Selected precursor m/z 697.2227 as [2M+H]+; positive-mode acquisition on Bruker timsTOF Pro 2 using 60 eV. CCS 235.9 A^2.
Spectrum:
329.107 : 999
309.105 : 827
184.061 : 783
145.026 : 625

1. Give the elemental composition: C18H15F3N2O2
2. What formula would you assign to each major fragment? 145.026 C7H4F3+
3. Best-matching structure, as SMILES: O=C(Nc1cccc(N2CCCC2=O)c1)c1ccccc1C(F)(F)F
